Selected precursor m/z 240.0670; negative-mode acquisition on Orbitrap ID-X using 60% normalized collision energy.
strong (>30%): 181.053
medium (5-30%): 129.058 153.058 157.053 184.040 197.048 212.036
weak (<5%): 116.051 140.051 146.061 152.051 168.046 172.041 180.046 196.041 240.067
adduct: [M-H]-
formula: C14H11NO3
fragments: 197.048 C12H7NO2-; 181.053 C12H7NO-; 153.058 C11H7N-
class: Indoles and derivatives
groups: ester; phenol; methoxy; benzene ring; indole
smiles: c1(C(=O)OC)cc(O)c2[nH]c3ccccc3c2c1
name: Clausine E
main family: Rutaceae
